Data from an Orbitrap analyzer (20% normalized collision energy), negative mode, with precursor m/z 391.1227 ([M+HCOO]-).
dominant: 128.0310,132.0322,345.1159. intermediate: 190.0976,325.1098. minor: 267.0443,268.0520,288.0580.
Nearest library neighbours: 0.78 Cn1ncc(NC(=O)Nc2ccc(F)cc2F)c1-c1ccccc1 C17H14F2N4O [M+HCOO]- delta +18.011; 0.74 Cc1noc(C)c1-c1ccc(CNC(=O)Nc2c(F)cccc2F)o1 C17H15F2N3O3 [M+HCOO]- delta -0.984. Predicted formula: C17H16F2N4O2. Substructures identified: tertiary amine, urea, benzene ring, aryl fluoride. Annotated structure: CN(C)Cc1noc2ccc(NC(=O)Nc3c(F)cccc3F)cc12.
